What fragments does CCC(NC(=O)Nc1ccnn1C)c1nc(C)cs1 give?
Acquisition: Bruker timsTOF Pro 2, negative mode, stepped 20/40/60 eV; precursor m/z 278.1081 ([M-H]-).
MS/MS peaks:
(81.0337,28)
(94.0411,3) = C4H4N3-
(96.0569,100) = C4H6N3-
(98.0074,9) = C4H4NS-
(181.0439,9) = C8H9N2OS-
(278.1090,6) = C12H16N5OS-
Collision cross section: 172.1
